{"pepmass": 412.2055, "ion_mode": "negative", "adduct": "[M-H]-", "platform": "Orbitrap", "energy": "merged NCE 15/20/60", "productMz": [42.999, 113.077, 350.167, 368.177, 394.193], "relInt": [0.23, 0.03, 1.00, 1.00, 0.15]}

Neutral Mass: 413.2122
Formula: C21H28BN3O5
Class: Amino acids, peptides, and analogues
Groups: amide, alcohol, benzene ring, pyridine
Smiles: CC(C)CC(NC(=O)C(NC(=O)c1cccc(-c2ccccc2)n1)C(C)O)B(O)O
Name: Delanzomib
